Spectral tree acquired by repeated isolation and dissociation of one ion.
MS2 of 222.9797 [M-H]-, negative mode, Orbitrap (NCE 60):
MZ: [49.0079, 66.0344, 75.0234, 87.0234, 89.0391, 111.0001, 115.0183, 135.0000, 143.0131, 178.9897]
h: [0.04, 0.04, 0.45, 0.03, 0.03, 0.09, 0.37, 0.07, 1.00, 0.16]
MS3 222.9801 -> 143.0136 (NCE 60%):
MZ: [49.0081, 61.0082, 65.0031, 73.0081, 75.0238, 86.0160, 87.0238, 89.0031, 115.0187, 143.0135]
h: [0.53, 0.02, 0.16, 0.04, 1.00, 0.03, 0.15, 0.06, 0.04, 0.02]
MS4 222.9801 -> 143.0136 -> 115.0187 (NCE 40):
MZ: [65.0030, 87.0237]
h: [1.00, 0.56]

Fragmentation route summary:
C10H4ClO4- -(CHClO2)-> C9H3O2- -(CO)-> C8H3O-
So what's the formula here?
C10H5ClO4
Report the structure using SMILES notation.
O=C(O)c1cc(=O)c2ccc(Cl)cc2o1
